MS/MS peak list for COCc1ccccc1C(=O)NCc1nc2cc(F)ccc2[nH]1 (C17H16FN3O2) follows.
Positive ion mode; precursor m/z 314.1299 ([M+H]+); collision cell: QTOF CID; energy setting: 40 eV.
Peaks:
above 30% of base peak at m/z 119.049	149.057.
5-30% at m/z 91.055	134.061.
below 5% at m/z 116.050	122.041.
Ion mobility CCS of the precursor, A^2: 171.6
